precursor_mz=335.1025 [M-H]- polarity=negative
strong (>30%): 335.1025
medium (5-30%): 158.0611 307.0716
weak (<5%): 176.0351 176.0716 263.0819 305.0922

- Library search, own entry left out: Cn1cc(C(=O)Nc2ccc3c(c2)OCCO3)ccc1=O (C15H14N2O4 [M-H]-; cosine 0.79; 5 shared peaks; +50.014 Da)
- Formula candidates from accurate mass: C20H17FN2S (+0.4 ppm), C11H20N4O6S (-1.7 ppm), C19H16N2O4 (-3.7 ppm), C11H18ClFN6O3 (-4.5 ppm), C16H26Cl2OS (+4.9 ppm); 42 CHNOPSFCl formulas within 5 ppm
- Formula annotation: C19H16N2O4
- For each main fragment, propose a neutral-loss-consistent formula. 307.0716 C17H11N2O4-, 305.0922 C18H13N2O3-, 158.0611 C10H8NO-
- Inferred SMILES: Cn1cc(C(=O)Nc2ccc3c(c2)OCCO3)c2ccccc2c1=O
- Name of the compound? CeMMEC1
- Which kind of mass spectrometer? Orbitrap ID-X
- Collision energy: NCE 20
